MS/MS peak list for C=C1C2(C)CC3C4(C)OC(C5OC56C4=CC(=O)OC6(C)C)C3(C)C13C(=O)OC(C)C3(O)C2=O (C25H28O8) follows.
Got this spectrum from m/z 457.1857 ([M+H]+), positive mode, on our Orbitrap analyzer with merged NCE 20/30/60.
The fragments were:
179.0704   220; 187.1115   186
261.1123   356; 393.1713   250
395.1863   279; 411.1814   312
421.1654   218; 439.1757   1000
